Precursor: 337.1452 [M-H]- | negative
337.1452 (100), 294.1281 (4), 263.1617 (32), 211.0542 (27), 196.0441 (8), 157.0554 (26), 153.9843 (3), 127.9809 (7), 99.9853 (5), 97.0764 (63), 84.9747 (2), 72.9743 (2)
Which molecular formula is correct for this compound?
C14H22N6O2S
How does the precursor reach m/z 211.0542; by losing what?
C5H10N4
IHD?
7
Substructures:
amide, thioether
Assigned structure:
CC(C)(C)c1cc(NC(=O)CSc2nnnn2CC(C)C)on1
Compound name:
N-(3-tert-butyl-1,2-oxazol-5-yl)-2-{[1-(2-methylpropyl)-1H-1,2,3,4-tetrazol-5-yl]sulfanyl}acetamide
Which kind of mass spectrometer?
Bruker timsTOF Pro 2
Collision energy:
stepped 20/40/60 eV
CCS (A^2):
193.0
